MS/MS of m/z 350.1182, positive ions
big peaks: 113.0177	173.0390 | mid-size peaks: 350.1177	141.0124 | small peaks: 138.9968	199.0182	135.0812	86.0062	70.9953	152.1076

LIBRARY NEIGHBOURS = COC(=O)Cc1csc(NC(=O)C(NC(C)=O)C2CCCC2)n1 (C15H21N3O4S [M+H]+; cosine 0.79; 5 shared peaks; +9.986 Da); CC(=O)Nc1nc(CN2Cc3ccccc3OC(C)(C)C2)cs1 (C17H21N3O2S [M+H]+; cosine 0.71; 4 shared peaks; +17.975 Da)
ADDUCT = [M+H]+
FORMULA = C16H19N3O4S
FRAGMENTS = 141.0124 C5H5N2OS+; 138.9968 C5H3N2OS+; 113.0177 C4H5N2S+
SMILES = COC(=O)Cc1csc(NC(=O)NCCc2ccc(OC)cc2)n1
INSTRUMENT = Bruker timsTOF Pro 2
COLLISION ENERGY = stepped 20/40/60 eV
CCS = 174.3
